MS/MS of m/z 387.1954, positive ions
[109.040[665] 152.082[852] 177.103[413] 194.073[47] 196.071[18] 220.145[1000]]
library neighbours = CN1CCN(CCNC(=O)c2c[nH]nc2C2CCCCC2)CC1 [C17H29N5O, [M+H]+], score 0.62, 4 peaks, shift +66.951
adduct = [M+H]+
formula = C21H27ClN4O
name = N-[2-(5-chloro-1,2,3,4-tetrahydroisoquinolin-2-yl)ethyl]-1-cyclopentyl-5-methyl-1H-pyrazole-4-carboxamide
smiles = Cc1c(C(=O)NCCN2CCc3c(Cl)cccc3C2)cnn1C1CCCC1
instrument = Bruker timsTOF Pro 2
collision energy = 40 eV
ccs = 201.4
